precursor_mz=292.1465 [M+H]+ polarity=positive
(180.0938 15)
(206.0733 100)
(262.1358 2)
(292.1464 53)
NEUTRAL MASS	291.1383
FORMULA	C15H18FN3O2
FRAGMENTS	206.0733 C10H9FN3O+; 180.0938 C9H11FN3+
RDBE	8
SMILES	CCn1c(NC(=O)C2CCOC2C)nc2cc(F)ccc21
INSTRUMENT	Bruker timsTOF Pro 2
COLLISION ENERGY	20 eV
CCS	164.6
